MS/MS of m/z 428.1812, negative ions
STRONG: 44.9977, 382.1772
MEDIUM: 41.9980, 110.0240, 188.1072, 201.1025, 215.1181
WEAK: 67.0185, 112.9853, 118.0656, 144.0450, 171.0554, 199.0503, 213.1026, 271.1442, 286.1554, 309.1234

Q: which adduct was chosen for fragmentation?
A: [M+HCOO]-
Q: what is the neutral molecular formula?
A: C21H25N3O4
Q: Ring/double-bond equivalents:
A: 11
Q: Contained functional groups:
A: amide, benzene ring, furan
Q: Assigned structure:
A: CCCC(=O)Nc1ccc2c(c1)CN(C(=O)c1ccco1)C(C(=O)N(C)C)C2
Q: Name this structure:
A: 7-BUTANAMIDO-2-(FURAN-2-CARBONYL)-N,N-DIMETHYL-1,2,3,4-TETRAHYDROISOQUINOLINE-3-CARBOXAMIDE
Q: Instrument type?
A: Orbitrap ID-X
Q: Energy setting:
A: merged NCE 15/20/60
